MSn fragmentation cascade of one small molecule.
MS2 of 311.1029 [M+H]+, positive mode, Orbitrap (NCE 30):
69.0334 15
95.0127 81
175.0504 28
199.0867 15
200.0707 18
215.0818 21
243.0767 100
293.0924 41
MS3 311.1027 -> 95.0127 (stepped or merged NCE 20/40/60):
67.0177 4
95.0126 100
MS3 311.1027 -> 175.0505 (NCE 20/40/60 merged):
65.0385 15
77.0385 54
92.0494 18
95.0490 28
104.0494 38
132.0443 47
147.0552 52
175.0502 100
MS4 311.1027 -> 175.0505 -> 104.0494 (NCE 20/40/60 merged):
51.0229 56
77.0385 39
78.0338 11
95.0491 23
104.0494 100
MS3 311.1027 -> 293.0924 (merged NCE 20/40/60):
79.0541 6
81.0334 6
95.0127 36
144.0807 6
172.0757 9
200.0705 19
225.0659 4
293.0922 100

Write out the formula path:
C17H15N2O4+ -(C12H12N2O2)-> C5H3O2+
C17H15N2O4+ -(C8H8O2)-> C9H7N2O2+ -(C2HNO2)-> C7H6N+
C17H15N2O4+ -(H2O)-> C17H13N2O3+
{"formula": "C17H14N2O4", "smiles": "Cc1ccc(NC(=O)c2ccco2)cc1NC(=O)c1ccco1"}
